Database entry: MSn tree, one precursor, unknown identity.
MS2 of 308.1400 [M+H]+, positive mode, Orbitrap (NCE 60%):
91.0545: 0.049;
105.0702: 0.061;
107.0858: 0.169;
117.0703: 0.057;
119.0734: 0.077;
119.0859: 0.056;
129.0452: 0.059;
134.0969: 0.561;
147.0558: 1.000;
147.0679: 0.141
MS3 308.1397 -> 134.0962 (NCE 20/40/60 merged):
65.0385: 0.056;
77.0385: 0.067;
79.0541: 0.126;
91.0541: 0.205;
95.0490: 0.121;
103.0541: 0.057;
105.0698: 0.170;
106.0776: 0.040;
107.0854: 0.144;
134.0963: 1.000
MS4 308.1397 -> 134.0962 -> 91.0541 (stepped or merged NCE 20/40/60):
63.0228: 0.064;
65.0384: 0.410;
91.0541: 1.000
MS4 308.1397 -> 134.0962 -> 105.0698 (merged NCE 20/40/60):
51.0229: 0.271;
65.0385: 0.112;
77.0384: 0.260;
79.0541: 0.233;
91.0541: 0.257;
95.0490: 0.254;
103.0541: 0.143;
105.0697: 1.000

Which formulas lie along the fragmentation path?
C18H18N3O2+ -(C9H6N2O2)-> C9H12N+ -(C2H5N)-> C7H7+
C18H18N3O2+ -(C9H6N2O2)-> C9H12N+ -(CH3N)-> C8H9+
Formula: C18H17N3O2
Name: N-(3,5-dimethylphenyl)-2-(4-oxo-3(4H)-quinazolinyl)acetamide
Smiles: Cc1cc(C)cc(NC(=O)Cn2cnc3ccccc3c2=O)c1
